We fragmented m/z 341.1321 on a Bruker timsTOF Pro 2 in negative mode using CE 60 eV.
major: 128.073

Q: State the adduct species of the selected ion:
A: [M-H]-
Q: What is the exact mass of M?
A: 342.1391
Q: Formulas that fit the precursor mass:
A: C16H20F2N2O4 (+0.8 ppm), C21H23ClO2 (+2.1 ppm), C10H21F2N6O3P (+3.8 ppm), C16H21ClF2N4 (-8.5 ppm); 66 CHNOPSFCl formulas within 10 ppm
Q: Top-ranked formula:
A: C16H20F2N2O4
Q: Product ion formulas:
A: 128.073 C6H10NO2-
Q: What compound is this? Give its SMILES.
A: CC(NC(=O)N1CCCC(C(=O)O)C1)c1cccc(OC(F)F)c1
